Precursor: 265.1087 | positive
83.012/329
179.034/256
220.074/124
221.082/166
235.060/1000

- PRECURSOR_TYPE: [M+H]+
- What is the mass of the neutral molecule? 264.0998
- Neutral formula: C14H16O5
- Assigned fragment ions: 235.060 C12H11O5+, 221.082 C12H13O4+, 220.074 C12H12O4+
- So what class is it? Coumarins and derivatives
- Name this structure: 4,7,8-trimethoxy-3,5-dimethylchromen-2-one
- Structure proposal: c1(OC)c(OC)cc(C)c2c(OC)c(C)c(=O)oc12
- Which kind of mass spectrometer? Orbitrap ID-X
- Which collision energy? NCE 45
